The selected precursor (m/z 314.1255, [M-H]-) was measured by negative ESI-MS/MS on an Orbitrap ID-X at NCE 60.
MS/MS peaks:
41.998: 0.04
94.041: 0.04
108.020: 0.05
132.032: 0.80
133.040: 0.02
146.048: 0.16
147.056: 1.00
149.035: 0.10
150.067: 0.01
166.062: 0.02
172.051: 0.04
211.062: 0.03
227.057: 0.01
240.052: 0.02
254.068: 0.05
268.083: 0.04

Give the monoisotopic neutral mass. 315.1331. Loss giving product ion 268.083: C2H6O. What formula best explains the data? C15H17N5O3. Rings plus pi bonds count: 10. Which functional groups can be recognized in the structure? amide; methoxy; benzene ring; imidazole; pyrazole. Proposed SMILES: c1(NC(=O)c2ccc3c(c2)[nH]c(=O)n3C)ccn(CCOC)n1. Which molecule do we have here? N-[1-(2-methoxyethyl)-1H-pyrazol-3-yl]-1-methyl-2-oxo-2,3-dihydro-1H-1,3-benzodiazole-5-carboxamide.
